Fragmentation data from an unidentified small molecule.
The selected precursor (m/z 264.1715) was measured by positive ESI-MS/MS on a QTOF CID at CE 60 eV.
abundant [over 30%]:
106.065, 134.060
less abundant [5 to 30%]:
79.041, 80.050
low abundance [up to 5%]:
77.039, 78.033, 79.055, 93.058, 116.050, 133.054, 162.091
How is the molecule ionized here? [M+H]+. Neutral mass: 263.1634. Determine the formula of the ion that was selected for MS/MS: C14H22N3O2+. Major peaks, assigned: 134.060 C8H8NO+, 106.065 C7H8N+, 80.050 C5H6N+, 79.041 C5H5N+, 78.033 C5H4N+. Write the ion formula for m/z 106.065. C7H8N+. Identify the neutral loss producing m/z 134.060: C6H14N2O. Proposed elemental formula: C14H21N3O2. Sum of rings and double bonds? 6. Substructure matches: amide, primary amine, pyridine. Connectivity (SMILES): CCC(N)C(=O)NC1CCCOC1c1ccncc1.
